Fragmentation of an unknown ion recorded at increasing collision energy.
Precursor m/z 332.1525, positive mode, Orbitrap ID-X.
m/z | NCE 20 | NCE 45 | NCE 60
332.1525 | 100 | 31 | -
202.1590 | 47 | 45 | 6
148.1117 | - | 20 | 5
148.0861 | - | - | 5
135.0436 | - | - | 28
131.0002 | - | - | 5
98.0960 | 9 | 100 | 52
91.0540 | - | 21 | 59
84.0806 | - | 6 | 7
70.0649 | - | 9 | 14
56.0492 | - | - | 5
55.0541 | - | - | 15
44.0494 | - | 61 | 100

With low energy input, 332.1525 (C18H23ClN3O+) is the prominent product ion; with high energy input, 44.0494 (C2H6N+) is.
{"adduct": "[M+H]+", "fragments": "202.1590 C14H20N+, 148.1117 C10H14N+, 98.0960 C6H12N+, 91.0540 C7H7+, 70.0649 C4H8N+, 55.0541 C4H7+, 44.0494 C2H6N+", "formula": "C18H22ClN3O", "smiles": "Clc1cnc(OC2CCN(CCCc3ccccc3)CC2)nc1"}
